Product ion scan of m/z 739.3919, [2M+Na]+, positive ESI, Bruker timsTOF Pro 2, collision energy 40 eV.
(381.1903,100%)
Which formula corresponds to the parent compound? C19H26N4O3
